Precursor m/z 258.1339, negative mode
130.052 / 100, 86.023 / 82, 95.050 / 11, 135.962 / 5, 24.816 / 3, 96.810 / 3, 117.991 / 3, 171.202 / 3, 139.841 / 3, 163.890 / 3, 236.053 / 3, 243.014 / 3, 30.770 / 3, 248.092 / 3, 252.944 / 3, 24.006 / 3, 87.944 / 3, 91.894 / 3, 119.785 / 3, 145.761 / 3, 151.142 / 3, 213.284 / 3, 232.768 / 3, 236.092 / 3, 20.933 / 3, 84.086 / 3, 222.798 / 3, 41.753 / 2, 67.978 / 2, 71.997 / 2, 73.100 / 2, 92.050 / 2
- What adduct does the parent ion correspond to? [M-H]-
- Formula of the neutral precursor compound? C12H21NO5
- Precursor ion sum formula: C12H20NO5-
- Exercise: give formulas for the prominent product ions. 130.052 C5H8NO3-, 95.050 C6H7O-, 86.023 C3H4NO2-
- Functional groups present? carboxylic acid; amide
- SMILES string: O1CCOC(C(=O)NCC(CC(C)C)C(=O)O)C1
- Which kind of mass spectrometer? Bruker timsTOF Pro 2
- Energy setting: 60 eV
- CCS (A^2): 228.7
